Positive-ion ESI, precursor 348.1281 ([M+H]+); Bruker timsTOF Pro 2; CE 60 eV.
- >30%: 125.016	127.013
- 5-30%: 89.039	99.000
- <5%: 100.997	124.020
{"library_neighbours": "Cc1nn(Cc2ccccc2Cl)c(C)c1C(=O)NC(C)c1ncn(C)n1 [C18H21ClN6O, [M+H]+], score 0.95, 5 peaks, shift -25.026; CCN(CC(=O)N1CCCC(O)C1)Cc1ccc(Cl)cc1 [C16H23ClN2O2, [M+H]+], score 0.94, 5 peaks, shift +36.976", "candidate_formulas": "C18H19ClFN3O (+2.2 ppm), C16H15F2N5O2 (+4.2 ppm), C12H26FNO5S2 (-8.1 ppm), C11H18FN7O3S (+9.3 ppm); 70 CHNOPSFCl formulas within 10 ppm", "formula": "C18H19ClFN3O", "precursor_ion": "C18H20ClFN3O+", "fragments": "125.016 C7H6Cl+, 89.039 C7H5+", "rdbe": "10", "smiles": "O=C(c1ccncc1F)N1CCCN(Cc2ccc(Cl)cc2)CC1"}
